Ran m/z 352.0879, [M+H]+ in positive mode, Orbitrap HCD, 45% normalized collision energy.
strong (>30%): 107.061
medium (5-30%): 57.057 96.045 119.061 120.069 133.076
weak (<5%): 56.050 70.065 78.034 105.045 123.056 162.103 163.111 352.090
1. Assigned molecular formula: C16H18ClN3O2S
2. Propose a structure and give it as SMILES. c1ccc(Cl)c(C)c1S(=O)(=O)N(C)C1CN(c2ccccn2)C1
